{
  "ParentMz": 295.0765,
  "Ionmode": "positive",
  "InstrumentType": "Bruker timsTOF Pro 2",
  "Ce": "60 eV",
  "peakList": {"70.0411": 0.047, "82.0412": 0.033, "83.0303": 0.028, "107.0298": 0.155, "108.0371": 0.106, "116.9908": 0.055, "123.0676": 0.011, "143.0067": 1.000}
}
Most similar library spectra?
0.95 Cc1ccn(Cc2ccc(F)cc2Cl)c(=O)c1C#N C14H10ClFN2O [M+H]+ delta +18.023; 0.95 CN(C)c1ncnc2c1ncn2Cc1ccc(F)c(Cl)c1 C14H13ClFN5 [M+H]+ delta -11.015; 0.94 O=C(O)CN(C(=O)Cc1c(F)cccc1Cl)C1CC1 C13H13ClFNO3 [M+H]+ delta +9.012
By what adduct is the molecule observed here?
[M+H]+
Deduce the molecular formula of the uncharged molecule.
C13H12ClFN4O
Precursor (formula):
C13H13ClFN4O+
What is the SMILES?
c1(Cl)cccc(F)c1CC(=O)N1CCn2cnnc2C1
Record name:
2-(2-chloro-6-fluorophenyl)-1-{5H,6H,7H,8H-[1,2,4]triazolo[4,3-a]pyrazin-7-yl}ethan-1-one
